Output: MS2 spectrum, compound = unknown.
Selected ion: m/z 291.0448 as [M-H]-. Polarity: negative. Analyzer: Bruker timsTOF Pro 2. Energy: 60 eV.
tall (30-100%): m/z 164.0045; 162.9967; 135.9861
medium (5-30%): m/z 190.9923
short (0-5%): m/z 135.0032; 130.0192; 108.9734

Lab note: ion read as [M-H]-, so M = 291.0448 + 1.0073 = 292.0521 Da.
Mass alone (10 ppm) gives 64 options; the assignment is C13H12N2O4S, error +1.0 ppm, RDBE 9.
How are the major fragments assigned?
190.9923 C8H3N2O2S-, loss of C5H8O2
162.9967 C7H3N2OS-, loss of C6H8O3
135.0032 C6H3N2S-, loss of C7H8O4
We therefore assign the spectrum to COc1ccc2nc(N3CC(C(=O)O)CC3=O)sc2c1, a compound of formula C13H12N2O4S.
